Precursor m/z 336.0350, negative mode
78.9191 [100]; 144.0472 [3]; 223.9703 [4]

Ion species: [M-H]-
Neutral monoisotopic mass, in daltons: 337.0426
Suggest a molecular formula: C14H16BrN3O2
Precursor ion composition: C14H15BrN3O2-
Note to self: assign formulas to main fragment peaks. 223.9703 C9H7BrNO-, 144.0472 C9H6NO-, 78.9191 Br-
What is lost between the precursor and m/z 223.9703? C5H8N2O
Name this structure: 1-[(2-bromo-3-methylphenyl)methyl]-3-[(3-methyl-1,2-oxazol-5-yl)methyl]urea
Assigned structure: Cc1cc(CNC(=O)NCc2cccc(C)c2Br)on1
MS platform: Bruker timsTOF Pro 2
Energy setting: 20 eV
CCS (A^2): 174.0
